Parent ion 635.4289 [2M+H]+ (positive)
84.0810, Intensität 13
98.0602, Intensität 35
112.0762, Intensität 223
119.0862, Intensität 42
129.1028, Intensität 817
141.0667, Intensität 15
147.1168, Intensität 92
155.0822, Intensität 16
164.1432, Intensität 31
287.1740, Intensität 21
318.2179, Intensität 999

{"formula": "C18H27N3O2", "smiles": "Cc1cc(C)cc(CC(C)NC(=O)NC2CCC(=O)N(C)C2)c1", "instrument": "Bruker timsTOF Pro 2", "collision_energy": "stepped 20/40/60 eV", "ccs": "249.3"}
